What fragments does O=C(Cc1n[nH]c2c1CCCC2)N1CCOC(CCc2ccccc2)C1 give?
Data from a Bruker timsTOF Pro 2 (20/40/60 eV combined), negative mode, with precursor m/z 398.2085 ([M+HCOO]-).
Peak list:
105.072 4 C8H9-
133.077 4 C8H9N2-
135.092 24 C8H11N2-
161.072 31 C9H9N2O-
179.083 9 C9H11N2O2-
352.205 100 C21H26N3O2-
